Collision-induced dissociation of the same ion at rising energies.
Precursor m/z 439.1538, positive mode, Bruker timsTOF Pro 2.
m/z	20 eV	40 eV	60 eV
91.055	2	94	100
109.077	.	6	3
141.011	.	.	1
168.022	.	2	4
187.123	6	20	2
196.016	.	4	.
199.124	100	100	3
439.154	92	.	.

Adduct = [M+H]+
Fragments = 187.123 C12H15N2+; 91.055 C7H7+
Formula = C23H23ClN4O3
Smiles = Cc1nn(Cc2ccccc2)c(C)c1CNC(=O)CN1C(=O)COc2ccc(Cl)cc21
